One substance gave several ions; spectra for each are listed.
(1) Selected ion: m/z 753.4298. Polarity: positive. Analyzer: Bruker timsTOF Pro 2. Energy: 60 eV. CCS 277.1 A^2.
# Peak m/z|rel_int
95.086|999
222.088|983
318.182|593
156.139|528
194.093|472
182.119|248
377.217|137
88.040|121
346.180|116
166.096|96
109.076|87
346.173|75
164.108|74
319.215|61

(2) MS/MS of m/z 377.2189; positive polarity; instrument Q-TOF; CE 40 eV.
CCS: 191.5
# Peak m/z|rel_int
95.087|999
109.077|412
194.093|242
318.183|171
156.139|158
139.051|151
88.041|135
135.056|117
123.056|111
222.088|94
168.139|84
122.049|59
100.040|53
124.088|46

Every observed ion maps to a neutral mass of 376.2113 from 753.4298 as [2M+H]+; 376.2116 from 377.2189 as [M+H]+.
{"formula": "C19H28N4O4", "fragments": "from the [2M+H]+ precursor, 318.182 C17H24N3O3+; 222.088 C10H12N3O3+; 194.093 C9H12N3O2+; 156.139 C9H18NO+; 95.086 C7H11+", "smiles": "CN1C(=O)COC(C(=O)N2CCOCC3(CCCC3)C2)C1c1cnn(C)c1"}
